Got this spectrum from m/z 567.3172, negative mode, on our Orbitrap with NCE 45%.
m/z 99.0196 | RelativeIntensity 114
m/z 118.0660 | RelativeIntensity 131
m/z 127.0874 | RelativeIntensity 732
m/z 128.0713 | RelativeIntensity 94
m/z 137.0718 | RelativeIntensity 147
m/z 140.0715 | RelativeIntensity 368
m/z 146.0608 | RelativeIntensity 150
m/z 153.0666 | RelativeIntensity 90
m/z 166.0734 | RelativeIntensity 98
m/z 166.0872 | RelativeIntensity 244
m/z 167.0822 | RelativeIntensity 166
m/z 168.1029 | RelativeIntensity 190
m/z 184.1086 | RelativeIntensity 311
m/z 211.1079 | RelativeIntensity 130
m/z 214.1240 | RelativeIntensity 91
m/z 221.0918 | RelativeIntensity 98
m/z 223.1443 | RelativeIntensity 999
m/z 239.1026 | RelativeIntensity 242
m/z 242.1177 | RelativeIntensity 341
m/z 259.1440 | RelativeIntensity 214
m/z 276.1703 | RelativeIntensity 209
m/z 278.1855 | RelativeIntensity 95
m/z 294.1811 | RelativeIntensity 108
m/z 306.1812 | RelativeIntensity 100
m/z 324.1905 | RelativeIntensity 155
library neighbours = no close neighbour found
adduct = [M-H]-
candidate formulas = C40H41FN2 (-1.6 ppm), C29H51F3O3S2 (+2.3 ppm), C31H44N4O6 (-2.8 ppm), C30H50FN2O3PS (-3.3 ppm), C31H50Cl2F4 (+3.4 ppm); 126 CHNOPSFCl formulas within 5 ppm
formula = C31H44N4O6
class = Carboxylic acids and derivatives / Amino acids, peptides, and analogues
groups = lactam, ketone, benzene ring, piperidine, epoxide
smiles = CC(C)CC1NC(=O)C(Cc2ccccc2)NC(=O)C(CCCCCC(=O)C2CO2)NC(=O)C2CCCCN2C1=O
